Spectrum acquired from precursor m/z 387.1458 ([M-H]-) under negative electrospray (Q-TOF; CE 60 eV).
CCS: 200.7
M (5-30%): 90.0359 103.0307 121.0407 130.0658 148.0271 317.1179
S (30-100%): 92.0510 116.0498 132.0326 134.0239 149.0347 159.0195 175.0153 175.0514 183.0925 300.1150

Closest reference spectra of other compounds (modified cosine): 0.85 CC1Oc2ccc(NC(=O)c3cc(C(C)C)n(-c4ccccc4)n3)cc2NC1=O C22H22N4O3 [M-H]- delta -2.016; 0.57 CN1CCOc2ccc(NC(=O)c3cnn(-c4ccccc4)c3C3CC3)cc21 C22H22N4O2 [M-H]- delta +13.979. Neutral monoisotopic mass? 388.1535. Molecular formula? C22H20N4O3. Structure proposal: CC1Oc2ccc(NC(=O)c3cc(C4CC4)nn3-c3ccccc3)cc2NC1=O.
